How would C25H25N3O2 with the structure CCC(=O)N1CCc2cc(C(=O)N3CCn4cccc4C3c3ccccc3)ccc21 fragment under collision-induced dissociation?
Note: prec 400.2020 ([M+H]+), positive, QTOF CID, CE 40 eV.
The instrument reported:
mass/charge	118.0657	146.0607	189.1030	202.0870	245.1290
Relative	0.02	1.00	0.03	0.58	0.05
